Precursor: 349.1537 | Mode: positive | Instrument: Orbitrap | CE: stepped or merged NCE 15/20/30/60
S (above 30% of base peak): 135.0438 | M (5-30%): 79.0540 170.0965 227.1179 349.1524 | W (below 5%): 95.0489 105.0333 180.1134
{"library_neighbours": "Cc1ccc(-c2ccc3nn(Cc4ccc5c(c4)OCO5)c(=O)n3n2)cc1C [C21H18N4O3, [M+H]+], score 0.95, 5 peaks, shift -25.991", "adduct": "[M+H]+", "candidate_formulas": "C10H22F2N4O7 (+2.2 ppm), C21H23ClF2 (+2.3 ppm), C21H20N2O3 (-2.8 ppm); 33 CHNOPSFCl formulas within 5 ppm", "formula": "C21H20N2O3", "fragments": "227.1179 C14H15N2O+, 135.0438 C8H7O2+, 79.0540 C6H7+", "diagnostic_ions": "135.0438 = methylenedioxybenzyl or methoxybenzoyl", "smiles": "Cc1ccc(-n2cccc2CC(=O)NCc2ccc3c(c2)OCO3)cc1", "name": "N-[(2H-1,3-BENZODIOXOL-5-YL)METHYL]-2-[1-(4-METHYLPHENYL)-1H-PYRROL-2-YL]ACETAMIDE"}
